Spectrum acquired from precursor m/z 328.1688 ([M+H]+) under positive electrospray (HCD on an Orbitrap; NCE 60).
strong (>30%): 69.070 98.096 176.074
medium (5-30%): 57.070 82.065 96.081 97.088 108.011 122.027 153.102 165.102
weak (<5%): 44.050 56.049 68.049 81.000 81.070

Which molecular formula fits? C15H25N3O3S
Give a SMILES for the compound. CC(C)(C)c1ccc(=O)n(CC2CCN(S(C)(=O)=O)CC2)n1
